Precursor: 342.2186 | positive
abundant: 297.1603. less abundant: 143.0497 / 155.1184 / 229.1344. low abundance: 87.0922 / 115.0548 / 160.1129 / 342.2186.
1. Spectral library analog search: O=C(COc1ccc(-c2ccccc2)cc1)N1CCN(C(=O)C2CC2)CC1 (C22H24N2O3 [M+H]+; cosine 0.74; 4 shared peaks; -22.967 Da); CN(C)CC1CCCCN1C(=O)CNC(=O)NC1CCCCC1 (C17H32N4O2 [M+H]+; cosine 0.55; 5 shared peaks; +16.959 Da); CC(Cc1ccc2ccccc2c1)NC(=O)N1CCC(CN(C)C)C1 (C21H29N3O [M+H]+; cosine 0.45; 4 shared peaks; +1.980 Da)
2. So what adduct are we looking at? [M+H]+
3. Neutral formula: C20H27N3O2
4. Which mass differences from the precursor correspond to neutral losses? C2H7N (dimethylamine or ethylamine) to 297.1603
5. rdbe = 9
6. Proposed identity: 1-(4-cyclopropanecarbonylpiperazine-1-carbonyl)-N,N-dimethyl-2,3-dihydro-1H-inden-1-amine
7. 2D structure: CN(C)C1(C(=O)N2CCN(C(=O)C3CC3)CC2)CCc2ccccc21
8. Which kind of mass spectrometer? Bruker timsTOF Pro 2
9. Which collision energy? 20 eV
